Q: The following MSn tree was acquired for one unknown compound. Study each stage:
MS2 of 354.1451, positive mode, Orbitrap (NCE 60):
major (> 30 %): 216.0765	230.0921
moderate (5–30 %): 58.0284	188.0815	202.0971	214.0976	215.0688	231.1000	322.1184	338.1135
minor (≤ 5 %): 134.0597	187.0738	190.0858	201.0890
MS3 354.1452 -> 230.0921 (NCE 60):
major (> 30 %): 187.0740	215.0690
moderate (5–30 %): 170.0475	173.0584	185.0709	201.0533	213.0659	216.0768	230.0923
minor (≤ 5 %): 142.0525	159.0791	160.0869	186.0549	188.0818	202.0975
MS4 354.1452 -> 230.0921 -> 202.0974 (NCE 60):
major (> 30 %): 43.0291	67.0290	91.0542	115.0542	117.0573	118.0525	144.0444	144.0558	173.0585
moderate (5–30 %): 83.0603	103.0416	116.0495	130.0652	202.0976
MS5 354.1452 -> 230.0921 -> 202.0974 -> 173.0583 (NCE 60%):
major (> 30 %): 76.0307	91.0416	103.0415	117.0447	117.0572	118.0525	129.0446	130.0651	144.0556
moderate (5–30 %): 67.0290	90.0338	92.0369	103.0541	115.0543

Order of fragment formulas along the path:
C19H20N3O4+ -(C7H8O2)-> C12H12N3O2+ -(CO)-> C11H12N3O+ -(C2H5)-> C9H7N3O+
Q: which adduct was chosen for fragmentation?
[M+H]+
What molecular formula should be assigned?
C19H19N3O4
What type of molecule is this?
Diazines / Pyrimidines and pyrimidine derivatives
2D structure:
COc1cccc(Oc2c(C)nc(N)nc2-c2ccc(OC)cc2O)c1
